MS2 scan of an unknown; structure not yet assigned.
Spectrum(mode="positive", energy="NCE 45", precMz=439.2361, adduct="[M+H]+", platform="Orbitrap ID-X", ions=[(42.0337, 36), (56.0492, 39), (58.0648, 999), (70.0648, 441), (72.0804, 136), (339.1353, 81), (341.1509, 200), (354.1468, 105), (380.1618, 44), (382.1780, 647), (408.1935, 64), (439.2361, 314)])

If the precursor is [M+H]+, then M = 439.2361 - 1.0073 = 438.2288 Da.
Within 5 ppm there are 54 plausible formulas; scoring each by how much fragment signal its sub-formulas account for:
C22H35FN4S2 +0.2 ppm, 95%
C27H29F3N2 +1.2 ppm, 95%
C25H26N8 +1.8 ppm, 95%
C17H27F5N8 +2.1 ppm, 95%
Tied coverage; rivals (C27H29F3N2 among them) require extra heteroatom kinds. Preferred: C25H26N8, +1.8 ppm, RDBE 17.
The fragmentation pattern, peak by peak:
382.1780 C22H20N7+, loss of C3H7N
354.1468 C20H16N7+, loss of C5H11N
341.1509 C20H17N6+, loss of C5H10N2
339.1353 C20H15N6+, loss of C5H12N2
72.0804 C4H10N+, loss of C21H17N7
70.0648 C4H8N+, loss of C21H19N7
58.0648 C3H8N+, loss of C22H19N7
Explained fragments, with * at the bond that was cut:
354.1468 *N(*)c1ccc(-c2cnc3[nH]c4c(C)nc(-c5cnn(C)c5)nc4c3c2)cc1
341.1509 *c1ccc(-c2cnc3[nH]c4c(C)nc(-c5cnn(C)c5)nc4c3c2)cc1
339.1353 *c1ccc(-c2cnc3[nH]c4c(C)nc(-c5cnn(C)c5)nc4c3c2)cc1
What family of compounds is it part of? Diazinanes / Piperazines
Candidate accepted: N1(C)CCN(c2ccc(-c3cnc4[nH]c5c(C)nc(-c6cnn(C)c6)nc5c4c3)cc2)CC1, C25H26N8.
